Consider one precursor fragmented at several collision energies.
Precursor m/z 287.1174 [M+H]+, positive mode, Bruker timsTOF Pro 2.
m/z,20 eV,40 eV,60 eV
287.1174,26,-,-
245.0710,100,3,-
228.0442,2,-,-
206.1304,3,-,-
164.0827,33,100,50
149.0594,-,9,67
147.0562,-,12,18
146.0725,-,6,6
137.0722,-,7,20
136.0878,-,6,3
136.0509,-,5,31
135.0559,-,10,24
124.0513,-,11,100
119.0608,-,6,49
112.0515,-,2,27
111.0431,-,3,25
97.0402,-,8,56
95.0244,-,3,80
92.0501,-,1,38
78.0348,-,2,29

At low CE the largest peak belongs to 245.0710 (C8H13N4O3S+); by high CE, 124.0513 (C5H6N3O+) is largest.
Top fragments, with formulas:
245.0710 C8H13N4O3S+, 164.0827 C8H10N3O+, 147.0562 C8H7N2O+, 137.0722 C7H9N2O+, 136.0509 C6H6N3O+, 135.0559 C7H7N2O+, 124.0513 C5H6N3O+, 119.0608 C7H7N2+
Identify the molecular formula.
C11H18N4O3S
Common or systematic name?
1-[3-(propan-2-yloxy)pyrazin-2-yl]pyrrolidine-3-sulfonamide
Output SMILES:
CC(C)Oc1nccnc1N1CCC(S(N)(=O)=O)C1
